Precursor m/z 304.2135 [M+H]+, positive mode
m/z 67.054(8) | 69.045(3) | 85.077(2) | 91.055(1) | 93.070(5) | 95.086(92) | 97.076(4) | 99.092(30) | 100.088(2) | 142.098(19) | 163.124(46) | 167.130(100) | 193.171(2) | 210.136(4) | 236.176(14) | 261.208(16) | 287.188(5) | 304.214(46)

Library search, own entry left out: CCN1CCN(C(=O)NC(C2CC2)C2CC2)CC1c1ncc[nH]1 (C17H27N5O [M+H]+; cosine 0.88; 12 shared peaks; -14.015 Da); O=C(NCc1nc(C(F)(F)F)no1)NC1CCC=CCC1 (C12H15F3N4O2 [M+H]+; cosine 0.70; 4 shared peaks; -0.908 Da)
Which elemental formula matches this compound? C16H25N5O
What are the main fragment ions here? 167.130 C8H15N4+; 163.124 C10H15N2+; 95.086 C7H11+
Enter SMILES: N1(C)CCN(C(=O)NC(C2CC2)C2CC2)CC1c1ncc[nH]1
Best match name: N-(dicyclopropylmethyl)-3-(1H-imidazol-2-yl)-4-methylpiperazine-1-carboxamide
Instrument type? Bruker timsTOF Pro 2
CE: 20 eV
CCS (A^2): 173.4
